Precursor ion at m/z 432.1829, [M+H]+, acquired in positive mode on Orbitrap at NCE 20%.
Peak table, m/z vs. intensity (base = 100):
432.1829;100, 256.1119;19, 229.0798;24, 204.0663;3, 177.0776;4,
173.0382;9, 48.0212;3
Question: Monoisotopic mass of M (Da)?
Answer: 431.1740
Question: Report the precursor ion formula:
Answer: C19H26N7O3S+
Question: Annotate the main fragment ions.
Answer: 177.0776 C8H9N4O+; 173.0382 C6H9N2O2S+
Question: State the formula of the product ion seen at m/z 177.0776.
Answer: C8H9N4O+
Question: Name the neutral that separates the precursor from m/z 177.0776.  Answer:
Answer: C11H17N3O2S
Question: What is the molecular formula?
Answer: C19H25N7O3S
Question: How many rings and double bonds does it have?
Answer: 11
Question: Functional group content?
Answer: sulfonamide, pyrrolidine, pyrazole
Question: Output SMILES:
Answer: Cc1nn(C)c(C)c1S(=O)(=O)N1CCC(COc2ccc3nnc(C4CC4)n3n2)C1
